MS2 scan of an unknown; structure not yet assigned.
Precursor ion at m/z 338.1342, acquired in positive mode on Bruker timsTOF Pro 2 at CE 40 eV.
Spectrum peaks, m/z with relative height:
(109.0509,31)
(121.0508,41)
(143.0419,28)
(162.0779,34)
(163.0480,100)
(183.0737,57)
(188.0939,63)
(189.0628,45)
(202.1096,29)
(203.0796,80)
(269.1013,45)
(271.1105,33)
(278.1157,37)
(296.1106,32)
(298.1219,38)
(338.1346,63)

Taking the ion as [M+H]+, the neutral mass is 338.1342 - 1.0073 = 337.1269 Da.
Mass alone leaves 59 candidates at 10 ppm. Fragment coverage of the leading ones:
C15H19N3O6 -1.4 ppm, 86%
C11H15F4N7O -1.5 ppm, 89%
C14H14F3N7 +1.9 ppm, 89%
Fragment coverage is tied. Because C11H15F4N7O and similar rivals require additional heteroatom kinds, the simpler C14H14F3N7 is chosen (+1.9 ppm; RDBE 10).
Major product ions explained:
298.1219 C14H13FN7+, loss of F2H2
278.1157 C14H12N7+, loss of F3H3
203.0796 C9H10F3N2+, loss of C5H5N5
189.0628 C8H8F3N2+, loss of C6H7N5
188.0939 C9H10N5+, loss of C5H5F3N2
183.0737 C9H9F2N2+, loss of C5H6FN5
163.0480 C6H6F3N2+, loss of C8H9N5
162.0779 C7H8N5+, loss of C7H7F3N2
121.0508 C5H5N4+, loss of C9H10F3N3
Result: 1-{[1,2,4]triazolo[4,3-a]pyrazin-5-yl}-3-[5-(trifluoromethyl)-1H-imidazol-2-yl]piperidine | C14H14F3N7 | FC(F)(F)c1cnc(C2CCCN(c3cncc4nncn34)C2)[nH]1
